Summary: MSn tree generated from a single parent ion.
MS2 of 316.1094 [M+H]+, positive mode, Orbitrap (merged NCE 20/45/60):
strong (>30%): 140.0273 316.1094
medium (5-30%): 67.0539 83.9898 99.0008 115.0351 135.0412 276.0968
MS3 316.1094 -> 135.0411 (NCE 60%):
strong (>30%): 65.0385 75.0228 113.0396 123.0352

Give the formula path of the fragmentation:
C14H17F3N3S+ -(C8H11N3S)-> C6H6F3+
Q: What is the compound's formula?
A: C14H16F3N3S
Q: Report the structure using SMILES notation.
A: Cc1nsc(N2CCC(C(F)(F)F)C3(CCC3)C2)c1C#N
